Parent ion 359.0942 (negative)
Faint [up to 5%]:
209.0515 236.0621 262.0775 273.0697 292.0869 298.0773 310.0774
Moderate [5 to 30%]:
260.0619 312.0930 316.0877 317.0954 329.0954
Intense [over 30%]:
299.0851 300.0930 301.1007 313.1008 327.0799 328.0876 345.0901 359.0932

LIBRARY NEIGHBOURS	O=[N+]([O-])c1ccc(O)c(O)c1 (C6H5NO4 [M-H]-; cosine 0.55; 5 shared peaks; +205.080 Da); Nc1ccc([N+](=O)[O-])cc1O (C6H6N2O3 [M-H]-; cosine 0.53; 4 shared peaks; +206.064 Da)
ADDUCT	[M-H]-
NEUTRAL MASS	360.1023
CANDIDATE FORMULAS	C20H13FN4O2 (-2.2 ppm), C15H22ClN2O4P (+2.5 ppm), C14H27Cl2O4P (-2.6 ppm), C11H16N6O8 (-4.1 ppm); 60 CHNOPSFCl formulas within 5 ppm
FORMULA	C20H13FN4O2
FRAGMENTS	329.0954 C20H12FN3O-, 328.0876 C20H11FN3O-, 327.0799 C20H10FN3O-, 313.1008 C20H12FN3-, 312.0930 C20H11FN3-
NEUTRAL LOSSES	NO (nitric oxide) to 329.0954; NO2 (a nitro radical) to 313.1008
CLASS	Azoles / Imidazoles
GROUPS	nitro; benzene ring; pyridine; imidazole; aryl fluoride
SMILES	O=[N+]([O-])c1ccc(-c2nc(-c3ccc(F)cc3)c(-c3ccncc3)[nH]2)cc1
INSTRUMENT	Orbitrap ID-X, MSn scans merged into one pseudo-MS2
COLLISION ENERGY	NCE 20/40/60 merged
